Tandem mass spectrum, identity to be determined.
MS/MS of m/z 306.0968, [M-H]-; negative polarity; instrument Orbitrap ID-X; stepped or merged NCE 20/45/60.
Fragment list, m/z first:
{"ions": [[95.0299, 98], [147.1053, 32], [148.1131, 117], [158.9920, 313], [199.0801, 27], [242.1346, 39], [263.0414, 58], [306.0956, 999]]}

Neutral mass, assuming [M-H]-: 306.0968 + 1.0073 = 307.1041 Da.
19 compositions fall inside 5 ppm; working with C16H18FNO2S (-0.5 ppm; RDBE 8).
Fragment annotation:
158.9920 C6H4FO2S-, loss of C10H13N
148.1131 C10H14N-, loss of C6H3FO2S
147.1053 C10H13N-, loss of C6H4FO2S
95.0299 C6H4F-, loss of C10H13NO2S
Proposed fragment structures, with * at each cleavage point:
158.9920 *S(=O)(=O)c1ccc(F)cc1
148.1131 *Nc1ccc(CCCC)cc1
147.1053 *Nc1ccc(CCCC)cc1
95.0299 *c1ccc(F)cc1
This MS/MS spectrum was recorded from CCCCc1ccc(NS(=O)(=O)c2ccc(F)cc2)cc1, which has the formula C16H18FNO2S.
